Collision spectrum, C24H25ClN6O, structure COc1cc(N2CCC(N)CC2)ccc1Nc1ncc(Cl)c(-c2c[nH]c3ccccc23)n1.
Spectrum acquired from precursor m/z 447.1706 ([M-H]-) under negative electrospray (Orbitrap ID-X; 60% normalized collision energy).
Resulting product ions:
MZ 415.1430 INT 1000 = C23H20ClN6-; MZ 141.0455 INT 897; MZ 230.1171 INT 549; MZ 280.1195 INT 314 = C15H14N5O-
